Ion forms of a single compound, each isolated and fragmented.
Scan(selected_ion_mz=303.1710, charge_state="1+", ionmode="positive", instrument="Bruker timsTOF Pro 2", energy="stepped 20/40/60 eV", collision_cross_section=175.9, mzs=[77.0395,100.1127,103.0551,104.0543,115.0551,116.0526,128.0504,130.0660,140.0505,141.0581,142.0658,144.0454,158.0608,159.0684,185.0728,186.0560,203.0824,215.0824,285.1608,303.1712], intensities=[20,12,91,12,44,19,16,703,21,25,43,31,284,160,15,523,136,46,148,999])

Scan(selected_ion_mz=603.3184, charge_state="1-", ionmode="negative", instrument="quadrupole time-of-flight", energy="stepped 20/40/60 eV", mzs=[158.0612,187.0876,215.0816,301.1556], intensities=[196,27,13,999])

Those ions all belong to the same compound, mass 302.1637 from 303.1710 as [M+H]+; 302.1628 from 603.3184 as [2M-H]-.
Formula: C17H22N2O3
Fragments: from the [M+H]+ precursor, 285.1608 C17H21N2O2+; 186.0560 C11H8NO2+; 159.0684 C10H9NO+; 158.0608 C10H8NO+; 130.0660 C9H8N+
Smiles: Cc1c(C(=O)NCC(C)(O)C(C)C)c2ccccc2[nH]c1=O
